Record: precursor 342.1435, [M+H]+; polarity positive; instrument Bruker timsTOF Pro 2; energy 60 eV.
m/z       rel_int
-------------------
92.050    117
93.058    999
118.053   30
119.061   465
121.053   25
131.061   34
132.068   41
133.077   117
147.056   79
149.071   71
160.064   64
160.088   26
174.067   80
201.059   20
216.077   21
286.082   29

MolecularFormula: C16H18F3N3O2. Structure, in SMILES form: CCCCN(CC(F)(F)F)C(=O)c1coc(-c2ccnc(C)c2)n1. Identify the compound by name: N-butyl-2-(2-methylpyridin-4-yl)-N-(2,2,2-trifluoroethyl)-1,3-oxazole-4-carboxamide.
